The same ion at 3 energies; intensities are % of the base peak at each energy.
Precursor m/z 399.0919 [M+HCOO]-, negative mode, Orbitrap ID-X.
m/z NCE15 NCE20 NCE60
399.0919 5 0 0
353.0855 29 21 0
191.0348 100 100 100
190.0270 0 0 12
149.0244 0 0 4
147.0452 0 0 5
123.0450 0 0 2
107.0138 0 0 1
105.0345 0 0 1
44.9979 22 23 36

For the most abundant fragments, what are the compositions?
353.0855 C16H17O9-, 191.0348 C10H7O4-, 190.0270 C10H6O4-, 44.9979 CHO2-
Determine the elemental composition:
C16H18O9
Biosynthetic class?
Polyketides > Chromanes > Chromones
SMILES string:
Cc1cc(=O)c2c(O)cc(OC3OC(CO)C(O)C(O)C3O)cc2o1
Compound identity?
Undulatoside A
